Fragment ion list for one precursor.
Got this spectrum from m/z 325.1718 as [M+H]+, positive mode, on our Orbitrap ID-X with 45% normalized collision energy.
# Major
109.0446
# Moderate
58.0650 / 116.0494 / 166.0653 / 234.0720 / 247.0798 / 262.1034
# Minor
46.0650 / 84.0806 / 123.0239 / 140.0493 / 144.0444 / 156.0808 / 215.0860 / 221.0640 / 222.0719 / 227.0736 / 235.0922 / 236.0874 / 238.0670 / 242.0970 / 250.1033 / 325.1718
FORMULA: C20H21FN2O
CLASS: Benzenoids > Benzene and substituted derivatives > Phenylbutylamines
GROUPS: tertiary amine; nitrile; benzene ring; aryl fluoride
SMILES: CN(C)CCCC1(c2ccc(F)cc2)OCc2cc(C#N)ccc21
NAME: Escitalopram
